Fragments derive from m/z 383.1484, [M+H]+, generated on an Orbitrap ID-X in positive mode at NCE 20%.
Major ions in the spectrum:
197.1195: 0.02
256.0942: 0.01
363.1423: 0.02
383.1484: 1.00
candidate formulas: C18H18F4N4O (-1.4 ppm), C14H24ClFN4O5 (-2.1 ppm), C11H24F2N2O10 (+3.2 ppm), C19H23FO7 (-4.3 ppm); 59 CHNOPSFCl formulas within 5 ppm
formula: C18H18F4N4O
precursor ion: C18H19F4N4O+
rdbe: 10
smiles: Cc1ncnc(N2CCN(C(=O)Cc3cccc(C(F)(F)F)c3)CC2)c1F
